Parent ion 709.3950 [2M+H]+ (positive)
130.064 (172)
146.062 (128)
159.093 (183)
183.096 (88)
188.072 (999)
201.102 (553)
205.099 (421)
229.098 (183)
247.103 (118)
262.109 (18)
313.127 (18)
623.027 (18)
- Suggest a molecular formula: C21H26N2O3
- Deduce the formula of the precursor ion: C42H53N4O6+
- Interpreted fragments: 205.099 C11H13N2O2+, 201.102 C12H13N2O+, 188.072 C11H10NO2+
- Functional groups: ester, amide, benzene ring, indole
- Annotation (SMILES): C(Cc1c[nH]c2ccccc12)(NC(C)=O)C(=O)OCC1CC2CCC1C2
- Name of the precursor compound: {bicyclo[2.2.1]heptan-2-yl}methyl 2-acetamido-3-(1H-indol-3-yl)propanoate
- MS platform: Bruker timsTOF Pro 2
- Energy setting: 60 eV
- CCS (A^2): 280.0
